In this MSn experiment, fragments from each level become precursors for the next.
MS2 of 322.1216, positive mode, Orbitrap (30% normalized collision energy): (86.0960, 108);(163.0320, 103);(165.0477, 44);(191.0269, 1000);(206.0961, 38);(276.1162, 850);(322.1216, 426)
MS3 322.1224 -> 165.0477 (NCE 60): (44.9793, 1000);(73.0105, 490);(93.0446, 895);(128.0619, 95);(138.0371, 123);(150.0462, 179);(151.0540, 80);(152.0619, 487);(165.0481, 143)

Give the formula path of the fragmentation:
C15H20N3O3S+ -(C7H11NO3)-> C8H9N2S+
Q: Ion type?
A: [M+H]+
Q: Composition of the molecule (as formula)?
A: C15H19N3O3S
Q: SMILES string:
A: c1(C)nc(-n2cccc2)sc1C(=O)NC(CC(C)C)C(=O)O
Q: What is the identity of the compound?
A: EiM08-09945
